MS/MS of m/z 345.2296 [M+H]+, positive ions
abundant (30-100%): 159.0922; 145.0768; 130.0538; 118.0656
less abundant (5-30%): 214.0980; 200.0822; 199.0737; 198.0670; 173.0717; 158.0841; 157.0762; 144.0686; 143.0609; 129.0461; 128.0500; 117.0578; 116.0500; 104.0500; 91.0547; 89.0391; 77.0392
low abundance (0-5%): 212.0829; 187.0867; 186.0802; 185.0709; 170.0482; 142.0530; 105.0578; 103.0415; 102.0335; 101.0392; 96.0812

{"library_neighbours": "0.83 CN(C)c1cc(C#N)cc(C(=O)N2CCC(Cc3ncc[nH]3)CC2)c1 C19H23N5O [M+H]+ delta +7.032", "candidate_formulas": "C14H31F3N4S (+0.5 ppm), C19H28N4O2 (+3.2 ppm), C9H26F2N10O2 (+4.3 ppm), C18H32O6 (+7.1 ppm), C12H25FN10O (+7.7 ppm); 21 CHNOPSFCl formulas within 10 ppm", "formula": "C19H28N4O2", "fragments": "198.0670 C11H8N3O+; 159.0922 C10H11N2+; 145.0768 C9H9N2+; 130.0538 C8H6N2+; 118.0656 C8H8N+; 117.0578 C8H7N+; 116.0500 C8H6N+; 104.0500 C7H6N+", "rdbe": "8", "smiles": "c1c(C#N)cc(C(=O)N2CCC(CO)(NC(C)C)CC2)cc1N(C)C", "instrument": "Bruker timsTOF Pro 2", "collision_energy": "60 eV", "ccs": "188.6"}
